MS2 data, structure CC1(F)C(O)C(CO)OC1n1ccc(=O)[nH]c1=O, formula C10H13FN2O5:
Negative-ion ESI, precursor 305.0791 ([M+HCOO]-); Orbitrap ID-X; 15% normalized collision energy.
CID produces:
strong (>30%): 259.0736
medium (5-30%): 111.0196 44.9977 191.0458
weak (<5%): 239.0673 216.0676
